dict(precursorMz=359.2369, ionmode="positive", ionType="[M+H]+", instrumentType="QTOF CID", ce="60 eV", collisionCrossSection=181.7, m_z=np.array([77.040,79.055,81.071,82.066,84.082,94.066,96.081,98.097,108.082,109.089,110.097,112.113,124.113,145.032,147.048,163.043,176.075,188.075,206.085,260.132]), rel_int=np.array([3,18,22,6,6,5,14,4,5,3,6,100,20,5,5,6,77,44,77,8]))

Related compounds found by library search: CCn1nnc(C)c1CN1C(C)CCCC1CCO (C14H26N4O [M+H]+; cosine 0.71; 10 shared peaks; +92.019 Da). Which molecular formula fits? C18H34N2O3S. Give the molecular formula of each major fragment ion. 206.085 C8H16NO3S+, 176.075 C7H14NO2S+, 112.113 C7H14N+. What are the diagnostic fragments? 84.082 = tetrahydropyridinium (piperidine type). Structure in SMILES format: O=S1(=O)CCC(O)(CN2CCCC(CN3CCCCCC3)C2)CC1.
